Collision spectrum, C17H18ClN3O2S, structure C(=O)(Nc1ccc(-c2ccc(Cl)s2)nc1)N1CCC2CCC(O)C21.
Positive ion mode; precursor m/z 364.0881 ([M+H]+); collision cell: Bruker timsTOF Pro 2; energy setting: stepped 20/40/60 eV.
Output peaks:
128.108:4 147.014:3 158.048:6 201.013:5 202.020:21 236.990:100 364.089:54
